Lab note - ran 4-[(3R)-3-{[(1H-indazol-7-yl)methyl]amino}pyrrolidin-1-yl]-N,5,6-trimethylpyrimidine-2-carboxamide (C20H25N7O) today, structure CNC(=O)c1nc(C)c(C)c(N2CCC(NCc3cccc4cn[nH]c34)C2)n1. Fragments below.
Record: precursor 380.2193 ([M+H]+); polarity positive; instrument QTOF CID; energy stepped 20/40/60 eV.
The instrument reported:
strong (>30%): 250.167 [C12H20N5O+] 380.220 [C20H26N7O+] 131.061 [C8H7N2+]
medium (5-30%): 163.099 [C8H11N4+] 233.141 [C12H17N4O+] 191.130 [C10H15N4+]
weak (<5%): 205.109 [C10H13N4O+] 232.157 [C12H18N5+] 174.103 [C10H12N3+] 222.136 [C10H16N5O+]
